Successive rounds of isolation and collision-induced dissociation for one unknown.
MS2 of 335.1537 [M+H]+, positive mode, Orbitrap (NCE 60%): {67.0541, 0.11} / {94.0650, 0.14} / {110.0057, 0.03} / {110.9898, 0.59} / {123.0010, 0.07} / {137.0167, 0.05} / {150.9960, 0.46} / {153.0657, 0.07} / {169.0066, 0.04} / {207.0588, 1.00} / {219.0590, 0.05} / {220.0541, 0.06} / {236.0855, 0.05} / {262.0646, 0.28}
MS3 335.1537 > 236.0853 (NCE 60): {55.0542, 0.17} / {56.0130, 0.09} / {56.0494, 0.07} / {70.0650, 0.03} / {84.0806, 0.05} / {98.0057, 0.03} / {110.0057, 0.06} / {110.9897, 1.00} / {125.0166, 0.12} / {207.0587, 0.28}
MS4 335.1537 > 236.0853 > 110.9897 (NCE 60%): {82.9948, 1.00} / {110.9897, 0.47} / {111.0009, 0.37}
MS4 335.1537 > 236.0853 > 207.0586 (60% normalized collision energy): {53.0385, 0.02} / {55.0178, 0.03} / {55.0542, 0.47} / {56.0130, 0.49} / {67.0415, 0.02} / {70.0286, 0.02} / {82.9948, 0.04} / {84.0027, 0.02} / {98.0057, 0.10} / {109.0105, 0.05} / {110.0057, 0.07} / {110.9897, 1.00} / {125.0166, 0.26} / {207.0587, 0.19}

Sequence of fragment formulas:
C16H23N4O2S+ -(C5H9NO)-> C11H14N3OS+ -(CH3N)-> C10H11N2OS+
{"formula": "C16H22N4O2S", "smiles": "CC(C)(C)NC(=O)N1CCCC(c2nnc(-c3ccsc3)o2)C1"}
